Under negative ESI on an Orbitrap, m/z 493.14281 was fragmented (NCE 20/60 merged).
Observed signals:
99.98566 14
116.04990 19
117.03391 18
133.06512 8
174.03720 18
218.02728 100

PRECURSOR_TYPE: [M-H]-. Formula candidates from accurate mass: C19H29ClF2N6OS2 (0.0 ppm), C35H23FS (-0.7 ppm), C26H26N2O6S (-2.2 ppm), C18H33ClFO10P (+3.4 ppm); 211 CHNOPSFCl formulas within 5 ppm. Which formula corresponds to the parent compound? C26H26N2O6S. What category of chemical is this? Organic acids and derivatives > Carboxylic acids and derivatives > Amino acids, peptides, and analogues. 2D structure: CC1(C)SC2C(NC(=O)C(C(=O)Oc3ccc4c(c3)CCC4)c3ccccc3)C(=O)N2C1C(=O)O. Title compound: Carindacillin.
